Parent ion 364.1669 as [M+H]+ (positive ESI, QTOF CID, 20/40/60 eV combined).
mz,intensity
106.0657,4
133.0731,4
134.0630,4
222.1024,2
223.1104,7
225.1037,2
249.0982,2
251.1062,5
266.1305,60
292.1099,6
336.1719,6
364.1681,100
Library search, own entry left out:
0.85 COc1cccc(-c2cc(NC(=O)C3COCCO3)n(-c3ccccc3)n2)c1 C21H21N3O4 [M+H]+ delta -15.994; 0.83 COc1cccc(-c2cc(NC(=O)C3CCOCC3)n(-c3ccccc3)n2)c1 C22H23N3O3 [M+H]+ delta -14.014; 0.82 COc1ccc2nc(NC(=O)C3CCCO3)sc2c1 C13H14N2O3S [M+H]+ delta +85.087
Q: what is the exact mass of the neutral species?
363.1583
Candidate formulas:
C12H28Cl2FN5O2 (-2.2 ppm), C21H21N3O3 (+3.7 ppm), C14H18FN9O2 (+7.9 ppm), C13H28F3N3OS2 (-8.2 ppm), C21H24ClF2N (+8.5 ppm); 65 CHNOPSFCl formulas within 10 ppm
Anyone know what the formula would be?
C21H21N3O3
For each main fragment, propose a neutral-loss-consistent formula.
336.1719 C20H22N3O2+, 292.1099 C17H14N3O2+, 266.1305 C16H16N3O+
Which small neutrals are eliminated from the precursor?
CO (carbon monoxide) to 336.1719
In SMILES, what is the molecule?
O1CCCC1C(=O)Nc1cc(-c2cccc(OC)c2)nn1-c1ccccc1
